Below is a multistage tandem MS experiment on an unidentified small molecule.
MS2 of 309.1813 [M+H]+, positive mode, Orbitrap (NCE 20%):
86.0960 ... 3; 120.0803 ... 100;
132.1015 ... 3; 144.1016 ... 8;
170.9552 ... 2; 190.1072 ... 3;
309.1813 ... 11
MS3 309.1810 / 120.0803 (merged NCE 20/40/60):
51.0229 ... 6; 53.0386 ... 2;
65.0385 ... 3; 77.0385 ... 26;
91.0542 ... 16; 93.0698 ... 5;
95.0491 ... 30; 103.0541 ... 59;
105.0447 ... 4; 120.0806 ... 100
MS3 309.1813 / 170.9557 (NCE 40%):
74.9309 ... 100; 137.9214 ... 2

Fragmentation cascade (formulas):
C16H25N2O4+, minus C8H15NO4 gives C8H10N+
Identify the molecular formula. C16H24N2O4. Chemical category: Hybrid peptides. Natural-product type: Amino acids and Peptides > Small peptides > Dipeptides. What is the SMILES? CC(C)CC(NC(=O)C(O)C(N)Cc1ccccc1)C(=O)O. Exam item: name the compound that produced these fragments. Bestatin. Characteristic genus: Streptomyces.
